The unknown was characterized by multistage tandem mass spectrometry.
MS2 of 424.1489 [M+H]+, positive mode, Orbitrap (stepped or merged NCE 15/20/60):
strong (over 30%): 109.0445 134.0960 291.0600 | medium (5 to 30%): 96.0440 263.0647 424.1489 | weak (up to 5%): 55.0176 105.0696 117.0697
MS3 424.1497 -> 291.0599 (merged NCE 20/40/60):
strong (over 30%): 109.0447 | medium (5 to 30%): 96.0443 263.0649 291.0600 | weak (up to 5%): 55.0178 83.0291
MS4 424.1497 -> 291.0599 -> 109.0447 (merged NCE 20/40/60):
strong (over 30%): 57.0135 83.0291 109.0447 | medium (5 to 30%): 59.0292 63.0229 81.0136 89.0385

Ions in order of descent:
C23H23FN3O2S+ -(C9H11N)-> C14H12FN2O2S+ -(C7H6N2O2S)-> C7H6F+
Neutral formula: C23H22FN3O2S
Candidate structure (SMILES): Cc1[nH]c(SCc2ccccc2F)nc(=O)c1CC(=O)N1CCc2ccccc2C1
